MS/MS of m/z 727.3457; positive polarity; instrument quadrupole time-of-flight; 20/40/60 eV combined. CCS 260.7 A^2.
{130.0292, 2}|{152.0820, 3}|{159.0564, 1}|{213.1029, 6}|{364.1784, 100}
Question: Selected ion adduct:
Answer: [2M+H]+
Question: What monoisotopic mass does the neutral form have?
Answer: 363.1695
Question: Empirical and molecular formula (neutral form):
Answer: C20H21N5O2
Question: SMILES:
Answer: C1(n2ncc(N3CCC3)cc2=O)CCCN(C(=O)c2ccccc2C#N)C1
